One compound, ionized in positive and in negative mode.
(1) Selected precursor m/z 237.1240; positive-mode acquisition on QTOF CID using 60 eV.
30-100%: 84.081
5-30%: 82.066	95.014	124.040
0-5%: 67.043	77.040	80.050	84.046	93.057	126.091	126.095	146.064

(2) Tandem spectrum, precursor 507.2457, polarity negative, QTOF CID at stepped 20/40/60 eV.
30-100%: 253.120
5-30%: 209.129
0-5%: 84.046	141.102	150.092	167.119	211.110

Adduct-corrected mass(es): 254.1273 from 237.1240 as [M+H-H2O]+, 254.1265 from 507.2457 as [2M-H]-.
Q: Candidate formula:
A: C12H18N2O4
Q: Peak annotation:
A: from the [M+H-H2O]+ precursor, 124.040 C6H6NO2+; 95.014 C5H3O2+; 84.081 C5H10N+; 82.066 C5H8N+; 67.043 C4H5N+
Q: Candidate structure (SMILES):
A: CC(=O)NC1CCCN(C(=O)C2CC2C(=O)O)C1
